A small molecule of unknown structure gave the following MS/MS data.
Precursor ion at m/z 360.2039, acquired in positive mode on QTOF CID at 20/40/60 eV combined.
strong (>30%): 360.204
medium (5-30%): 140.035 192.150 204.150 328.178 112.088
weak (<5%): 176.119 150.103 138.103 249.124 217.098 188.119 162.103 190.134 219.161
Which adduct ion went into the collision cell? [M+H]+. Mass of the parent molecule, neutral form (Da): 359.1957. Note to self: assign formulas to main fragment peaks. 204.150 C12H18N3+, 192.150 C11H18N3+, 140.035 C6H6NO3+. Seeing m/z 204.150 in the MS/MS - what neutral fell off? C6H8N2O3. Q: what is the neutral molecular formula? C18H25N5O3. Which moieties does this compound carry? amide; methoxy; pyrrolidine. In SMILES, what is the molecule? COCc1nc(C(=O)N2CC(c3nc(C(C)C)n[nH]3)C(C3CC3)C2)co1.
